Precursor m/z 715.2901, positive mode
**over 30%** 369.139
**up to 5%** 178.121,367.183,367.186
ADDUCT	[2M+Na]+
NEUTRAL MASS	346.1504
FORMULA	C16H21F3N2O3
RDBE	6
GROUPS	amide; methoxy; tertiary amine; benzene ring; piperidine; trifluoromethyl
SMILES	COc1cc(NC(=O)CN2CCCC(C(F)(F)F)C2)cc(OC)c1
INSTRUMENT	Bruker timsTOF Pro 2
COLLISION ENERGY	20 eV
CCS	259.0
